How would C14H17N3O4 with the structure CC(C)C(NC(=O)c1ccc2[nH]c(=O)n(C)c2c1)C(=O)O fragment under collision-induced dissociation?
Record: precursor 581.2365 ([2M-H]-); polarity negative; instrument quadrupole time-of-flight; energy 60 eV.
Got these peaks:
medium [5-30%]: 290.115 [C14H16N3O4-]. large [>30%]: 147.057 [C8H7N2O-] 246.125 [C13H16N3O2-].
